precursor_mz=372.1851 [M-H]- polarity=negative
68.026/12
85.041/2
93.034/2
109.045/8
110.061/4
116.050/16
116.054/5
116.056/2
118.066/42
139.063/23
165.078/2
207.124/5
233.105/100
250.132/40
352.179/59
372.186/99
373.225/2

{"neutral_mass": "373.1914", "formula": "C19H24FN5O2", "fragments": "352.179 C19H22N5O2-; 233.105 C11H13N4O2-; 118.066 C8H8N-", "neutral_losses": "FH (hydrogen fluoride) to 352.179", "smiles": "CC(C(=O)N1CCC(C(=O)NCCc2ccccc2F)CC1)n1cncn1", "instrument": "Bruker timsTOF Pro 2", "collision_energy": "20/40/60 eV combined", "ccs": "192.8"}
